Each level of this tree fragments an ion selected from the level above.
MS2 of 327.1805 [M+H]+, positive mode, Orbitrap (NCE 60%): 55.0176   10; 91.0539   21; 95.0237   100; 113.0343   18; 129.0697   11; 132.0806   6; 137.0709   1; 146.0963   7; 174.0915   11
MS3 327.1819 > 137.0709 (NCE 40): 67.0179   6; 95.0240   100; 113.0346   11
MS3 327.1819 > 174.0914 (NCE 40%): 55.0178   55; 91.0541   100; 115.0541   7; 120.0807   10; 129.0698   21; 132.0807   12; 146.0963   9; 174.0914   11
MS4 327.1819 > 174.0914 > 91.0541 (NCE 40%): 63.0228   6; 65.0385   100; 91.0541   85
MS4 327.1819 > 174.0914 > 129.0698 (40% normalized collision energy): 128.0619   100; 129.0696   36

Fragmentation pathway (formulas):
C18H23N4O2+ -(C11H14N2O)-> C7H9N2O+
C18H23N4O2+ -(C7H11N3O)-> C11H12NO+ -(C4H5NO)-> C7H7+
C18H23N4O2+ -(C7H11N3O)-> C11H12NO+ -(CH3NO)-> C10H9+
{"formula": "C18H22N4O2", "smiles": "N1C(=O)CCC(NC(=O)c2ccnn2C(C)C)C1c1ccccc1"}
